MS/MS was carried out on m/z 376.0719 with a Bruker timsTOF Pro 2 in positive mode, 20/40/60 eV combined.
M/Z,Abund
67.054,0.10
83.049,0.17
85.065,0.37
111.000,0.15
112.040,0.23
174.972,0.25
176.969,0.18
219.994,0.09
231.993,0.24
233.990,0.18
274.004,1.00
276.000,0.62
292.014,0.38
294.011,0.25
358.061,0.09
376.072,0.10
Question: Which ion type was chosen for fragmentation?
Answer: [M+H]+
Question: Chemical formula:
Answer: C16H19Cl2NO5
Question: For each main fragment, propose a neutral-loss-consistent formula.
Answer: 292.014 C11H12Cl2NO4+; 274.004 C11H10Cl2NO3+; 231.993 C9H8Cl2NO2+; 174.972 C7H5Cl2O+; 112.040 C5H6NO2+; 111.000 C6H4Cl+; 85.065 C5H9O+; 83.049 C5H7O+
Question: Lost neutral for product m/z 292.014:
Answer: C5H8O
Question: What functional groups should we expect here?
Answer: carboxylic acid, amide, benzene ring, aryl chloride
Question: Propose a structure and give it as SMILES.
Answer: O=C(O)CCN(C(=O)COc1cc(Cl)ccc1Cl)C1CCOCC1
